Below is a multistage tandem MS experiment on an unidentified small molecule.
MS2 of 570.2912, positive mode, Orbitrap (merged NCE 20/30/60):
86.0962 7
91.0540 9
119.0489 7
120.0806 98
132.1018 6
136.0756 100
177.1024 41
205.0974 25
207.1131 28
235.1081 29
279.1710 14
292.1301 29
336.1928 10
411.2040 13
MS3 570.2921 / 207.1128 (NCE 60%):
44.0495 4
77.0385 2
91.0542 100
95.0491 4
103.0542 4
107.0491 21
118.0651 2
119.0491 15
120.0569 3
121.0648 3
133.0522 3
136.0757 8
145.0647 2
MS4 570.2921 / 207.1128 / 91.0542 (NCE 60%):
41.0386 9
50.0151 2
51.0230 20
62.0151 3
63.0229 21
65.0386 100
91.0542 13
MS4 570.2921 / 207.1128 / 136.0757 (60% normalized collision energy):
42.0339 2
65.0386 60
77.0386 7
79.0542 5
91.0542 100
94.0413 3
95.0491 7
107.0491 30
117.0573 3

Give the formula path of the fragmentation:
C29H40N5O7+, minus C18H25N3O5 gives C11H15N2O2+, minus C4H8N2O2 gives C7H7+
C29H40N5O7+, minus C18H25N3O5 gives C11H15N2O2+, minus C3H5NO gives C8H10NO+
adduct	[M+H]+
formula	C29H39N5O7
name	DADLE
smiles	O=C(O)C(CC(C)C)NC(=O)C(Cc1ccccc1)NC(=O)CNC(=O)C(C)NC(=O)C(N)Cc1ccc(O)cc1
